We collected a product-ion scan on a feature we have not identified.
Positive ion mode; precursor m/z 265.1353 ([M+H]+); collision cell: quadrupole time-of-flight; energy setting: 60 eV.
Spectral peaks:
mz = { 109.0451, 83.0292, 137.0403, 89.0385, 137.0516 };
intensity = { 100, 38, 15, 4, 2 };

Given [M+H]+, one obtains M = 265.1353 - 1.0073 = 264.1280 Da.
The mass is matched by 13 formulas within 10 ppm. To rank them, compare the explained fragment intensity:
C14H17FN2O2 +2.3 ppm, 100%
C7H14F2N8O +8.2 ppm, 97%
C7H17FN8S -0.3 ppm, 96%
C9H18ClFN6 +5.6 ppm, 33%
Both C14H17FN2O2 and C7H14F2N8O account for the product ions equally. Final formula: C14H17FN2O2 (+2.3 ppm, RDBE 7).
The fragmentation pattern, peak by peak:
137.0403 C8H6FO+, loss of C6H12N2O
109.0451 C7H6F+, loss of C7H12N2O2; fluorobenzyl
89.0385 C7H5+, loss of C7H13FN2O2
Bond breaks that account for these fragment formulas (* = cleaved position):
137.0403 *C(=O)c1ccc(F)c(C)c1
109.0451 *c1ccc(F)c(C)c1
89.0385 *c1ccc(*)c(C)c1
Pretty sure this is (4aR,7aS)-4-(4-fluoro-3-methylbenzoyl)-octahydropyrrolo[3,4-b][1,4]oxazine, C14H17FN2O2, SMILES Cc1cc(C(=O)N2CCOC3CNCC32)ccc1F.
